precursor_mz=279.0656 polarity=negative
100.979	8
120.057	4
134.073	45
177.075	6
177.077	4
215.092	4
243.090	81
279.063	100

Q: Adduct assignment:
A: [M-H]-
Q: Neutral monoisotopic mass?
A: 280.0727
Q: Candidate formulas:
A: C12H13ClN4O2 (+0.6 ppm), C15H14F2OS (-1.7 ppm), C5H15F3N6S2 (-8.2 ppm), C7H13FN6O3S (-9.0 ppm); 44 CHNOPSFCl formulas within 10 ppm
Q: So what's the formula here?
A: C12H13ClN4O2
Q: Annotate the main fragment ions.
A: 215.092 C11H11N4O-, 177.077 C8H9N4O-, 134.073 C7H8N3-, 120.057 C6H6N3-, 100.979 C4H2ClO-
Q: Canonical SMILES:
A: O=C(c1ccoc1Cl)N1CCCCC1c1nc[nH]n1
Q: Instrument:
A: Bruker timsTOF Pro 2
Q: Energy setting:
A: 20 eV
Q: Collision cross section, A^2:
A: 161.3
